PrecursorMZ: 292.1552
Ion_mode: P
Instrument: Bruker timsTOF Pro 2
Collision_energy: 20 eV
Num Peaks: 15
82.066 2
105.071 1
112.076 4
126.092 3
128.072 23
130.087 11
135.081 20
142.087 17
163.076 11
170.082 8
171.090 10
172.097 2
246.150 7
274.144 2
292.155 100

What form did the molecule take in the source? [M+H]+
From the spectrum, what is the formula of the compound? C16H21NO4
SMILES: Cc1ccc(C)c(OCC(=O)N2CCC(C(=O)O)CC2)c1
